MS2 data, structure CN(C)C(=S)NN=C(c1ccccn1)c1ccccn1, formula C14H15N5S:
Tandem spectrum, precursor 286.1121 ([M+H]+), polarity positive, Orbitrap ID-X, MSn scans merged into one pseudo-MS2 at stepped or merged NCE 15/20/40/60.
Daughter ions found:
m_z = [241.055, 183.079, 105.045, 96.044, 95.037, 79.042, 52.031, 51.023]
ab = [90, 89, 24, 7, 19, 100, 7, 5]
assignment = ["C12H9N4S+", "C11H9N3+", "C6H5N2+", "", "", "C5H5N+", "", ""]
